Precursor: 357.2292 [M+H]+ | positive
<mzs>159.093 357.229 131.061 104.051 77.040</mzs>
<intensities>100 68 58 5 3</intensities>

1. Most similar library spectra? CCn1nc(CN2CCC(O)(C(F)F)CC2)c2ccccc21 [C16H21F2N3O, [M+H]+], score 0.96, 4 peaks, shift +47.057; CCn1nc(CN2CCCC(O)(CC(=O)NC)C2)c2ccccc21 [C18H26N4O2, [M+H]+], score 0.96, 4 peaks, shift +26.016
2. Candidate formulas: C20H28N4O2 (+2.0 ppm), C10H29FN10OS (-3.2 ppm), C20H36OS2 (+3.3 ppm), C15H34FN2O4P (-5.9 ppm), C14H33ClN4O4 (+8.1 ppm); 35 CHNOPSFCl formulas within 10 ppm
3. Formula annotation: C20H28N4O2
4. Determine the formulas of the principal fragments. 159.093 C10H11N2+, 131.061 C8H7N2+, 104.051 C7H6N+
5. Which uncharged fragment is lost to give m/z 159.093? C10H18N2O2
6. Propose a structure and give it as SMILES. CCn1nc(CN2CCCC(C(=O)N3CCOCC3)C2)c2ccccc21
7. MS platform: Bruker timsTOF Pro 2
8. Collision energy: 20/40/60 eV combined
9. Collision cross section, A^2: 190.0
